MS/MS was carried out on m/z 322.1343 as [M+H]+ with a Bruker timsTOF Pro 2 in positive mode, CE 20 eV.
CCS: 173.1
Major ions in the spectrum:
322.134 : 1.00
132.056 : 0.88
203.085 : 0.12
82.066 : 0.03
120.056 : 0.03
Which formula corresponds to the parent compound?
C14H19N5O2S
Structure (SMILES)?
O=S(=O)(NC1CC1)C1CCN(Cc2cnc3cnccn23)C1
Title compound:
N-cyclopropyl-1-({imidazo[1,2-a]pyrazin-3-yl}methyl)pyrrolidine-3-sulfonamide
